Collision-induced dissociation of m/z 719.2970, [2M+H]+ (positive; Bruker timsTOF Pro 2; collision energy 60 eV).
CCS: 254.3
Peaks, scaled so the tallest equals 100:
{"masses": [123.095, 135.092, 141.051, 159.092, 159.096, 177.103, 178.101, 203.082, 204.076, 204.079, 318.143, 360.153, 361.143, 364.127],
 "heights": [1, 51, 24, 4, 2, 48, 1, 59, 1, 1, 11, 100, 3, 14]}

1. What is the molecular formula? C19H19F2N3O2
2. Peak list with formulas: 203.082 C11H11N2O2+, 177.103 C10H13N2O+, 159.092 C10H11N2+, 141.051 C8H7F2+, 135.092 C8H11N2+
3. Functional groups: amide; lactam; aniline nitrogen; benzene ring; aryl fluoride
4. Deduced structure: CN1CCC(=O)Nc2cc(C(=O)NCCc3c(F)cccc3F)ccc21
